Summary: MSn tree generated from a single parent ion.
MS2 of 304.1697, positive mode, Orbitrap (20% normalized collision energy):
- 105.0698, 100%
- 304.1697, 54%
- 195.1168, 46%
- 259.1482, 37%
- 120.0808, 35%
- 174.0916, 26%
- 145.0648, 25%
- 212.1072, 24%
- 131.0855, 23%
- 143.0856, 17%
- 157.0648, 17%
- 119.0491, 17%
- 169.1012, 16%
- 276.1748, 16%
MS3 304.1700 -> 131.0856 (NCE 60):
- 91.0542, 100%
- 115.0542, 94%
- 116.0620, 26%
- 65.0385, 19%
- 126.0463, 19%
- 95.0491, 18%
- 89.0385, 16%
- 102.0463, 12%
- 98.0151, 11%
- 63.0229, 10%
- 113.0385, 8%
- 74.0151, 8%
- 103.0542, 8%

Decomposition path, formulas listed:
C21H22NO+ -(C11H11NO)-> C10H11+
- Adduct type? [M+H]+
- Determine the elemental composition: C21H21NO
- Structure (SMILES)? Cc1ccc(C=C2CNCC(=Cc3ccc(C)cc3)C2=O)cc1
- Identity: Ubiquitin Isopeptidase Inhibitor II, F6
